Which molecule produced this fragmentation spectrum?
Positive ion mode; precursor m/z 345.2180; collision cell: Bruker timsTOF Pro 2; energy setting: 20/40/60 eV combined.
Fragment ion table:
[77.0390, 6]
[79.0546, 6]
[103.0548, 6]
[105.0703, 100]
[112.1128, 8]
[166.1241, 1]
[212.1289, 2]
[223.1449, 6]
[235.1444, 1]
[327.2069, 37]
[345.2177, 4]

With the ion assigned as [M+H]+, the free molecule has mass 345.2180 - 1.0073 = 344.2107.
formula_candidates=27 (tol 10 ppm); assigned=C20H28N2O3; error=+2.1 ppm; rdbe=8
With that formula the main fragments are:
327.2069 C20H27N2O2+, loss of water (H2O)
223.1449 C12H19N2O2+, loss of C8H10O
112.1128 C7H14N+, loss of C13H15NO3
105.0703 C8H9+, loss of C12H20N2O3
103.0548 C8H7+, loss of C12H22N2O3
79.0546 C6H7+, loss of C14H22N2O3
77.0390 C6H5+, loss of C14H24N2O3; phenyl
Which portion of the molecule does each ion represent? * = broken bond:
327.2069 *C(C)(C)CN(C(=O)C1CC(=O)N(Cc2ccc(C)cc2)C1)C1CC1
223.1449 *N1CC(C(=O)N(CC(*)(C)C)C2CC2)CC1=O
112.1128 *N(CC(*)(C)C)C1CC1
105.0703 *Cc1ccc(C)cc1
Record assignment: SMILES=Cc1ccc(CN2CC(C(=O)N(CC(C)(C)O)C3CC3)CC2=O)cc1; formula=C20H28N2O3
Note: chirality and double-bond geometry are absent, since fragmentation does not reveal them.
